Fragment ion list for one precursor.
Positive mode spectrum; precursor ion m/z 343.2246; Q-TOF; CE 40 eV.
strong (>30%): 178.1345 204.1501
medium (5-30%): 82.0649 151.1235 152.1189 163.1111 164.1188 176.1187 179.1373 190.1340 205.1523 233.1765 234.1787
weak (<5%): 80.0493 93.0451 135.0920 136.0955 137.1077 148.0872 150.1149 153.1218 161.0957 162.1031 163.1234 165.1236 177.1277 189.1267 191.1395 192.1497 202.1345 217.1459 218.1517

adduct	[M+H]+
neutral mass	342.2168
fragments	233.1765 C13H21N4+; 204.1501 C12H18N3+; 190.1340 C11H16N3+; 178.1345 C10H16N3+; 176.1187 C10H14N3+; 164.1188 C9H14N3+; 152.1189 C8H14N3+; 82.0649 C5H8N+
formula	C18H26N6O
rdbe	9
smiles	Cc1cc(N2CCN(Cc3noc(C4CC4)n3)CC2)nc(C(C)C)n1
name	4-{4-[(5-cyclopropyl-1,2,4-oxadiazol-3-yl)methyl]piperazin-1-yl}-6-methyl-2-(propan-2-yl)pyrimidine
